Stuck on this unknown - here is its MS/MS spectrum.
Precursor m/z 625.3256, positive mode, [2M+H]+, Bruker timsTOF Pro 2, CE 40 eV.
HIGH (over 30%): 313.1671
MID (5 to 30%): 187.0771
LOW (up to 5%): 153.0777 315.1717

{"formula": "C17H20N4O2", "smiles": "N(Cc1nncn1CC)C(=O)c1oc2c(C)ccc(C)c2c1C"}
